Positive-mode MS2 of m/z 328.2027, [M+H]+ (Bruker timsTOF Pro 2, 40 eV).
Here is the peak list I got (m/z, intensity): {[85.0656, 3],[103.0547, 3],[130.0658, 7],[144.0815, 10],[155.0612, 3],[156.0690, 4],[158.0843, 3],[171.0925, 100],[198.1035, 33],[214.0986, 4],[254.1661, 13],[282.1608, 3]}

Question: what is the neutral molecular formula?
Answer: C19H25N3O2
Question: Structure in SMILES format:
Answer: CCOC1(C(=O)NCc2cccc(-c3cnn(C)c3)c2)CCCC1
